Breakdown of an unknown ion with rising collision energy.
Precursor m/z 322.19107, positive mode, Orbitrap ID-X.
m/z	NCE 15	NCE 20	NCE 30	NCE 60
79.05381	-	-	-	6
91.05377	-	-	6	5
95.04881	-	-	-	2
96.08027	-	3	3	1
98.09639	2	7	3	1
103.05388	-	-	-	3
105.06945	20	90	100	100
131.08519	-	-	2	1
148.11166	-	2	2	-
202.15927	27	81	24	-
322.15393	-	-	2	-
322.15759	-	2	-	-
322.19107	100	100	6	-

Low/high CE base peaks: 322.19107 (C20H24N3O+) / 105.06945 (C8H9+).
- Note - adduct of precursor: [M+H]+
- Product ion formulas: 202.15927 C14H20N+; 105.06945 C8H9+
- Elemental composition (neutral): C20H23N3O
- What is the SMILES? Cc1ccccc1CN1CCCC(COc2cc(C#N)ccn2)C1
